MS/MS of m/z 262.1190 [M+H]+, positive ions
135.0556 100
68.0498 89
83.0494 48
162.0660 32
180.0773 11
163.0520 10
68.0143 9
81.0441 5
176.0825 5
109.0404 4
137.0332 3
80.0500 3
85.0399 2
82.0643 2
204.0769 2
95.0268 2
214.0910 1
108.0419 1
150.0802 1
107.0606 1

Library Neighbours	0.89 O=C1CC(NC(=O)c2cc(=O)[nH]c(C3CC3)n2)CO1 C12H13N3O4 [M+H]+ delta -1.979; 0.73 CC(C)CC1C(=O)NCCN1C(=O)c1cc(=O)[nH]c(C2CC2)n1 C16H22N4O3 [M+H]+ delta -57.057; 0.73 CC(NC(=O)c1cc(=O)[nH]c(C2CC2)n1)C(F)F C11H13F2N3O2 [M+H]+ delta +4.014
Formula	C13H15N3O3
Fragments	180.0773 C8H10N3O2+; 162.0660 C8H8N3O+; 135.0556 C7H7N2O+; 83.0494 C5H7O+; 68.0498 C4H6N+
Groups	amide, pyrimidine
Name	2-cyclopropyl-N-(4-methylideneoxolan-3-yl)-6-oxo-1,6-dihydropyrimidine-4-carboxamide
Smiles	C=C1COCC1NC(=O)c1cc(=O)[nH]c(C2CC2)n1
Instrument	Bruker timsTOF Pro 2
Collision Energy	40 eV
Ccs	164.9
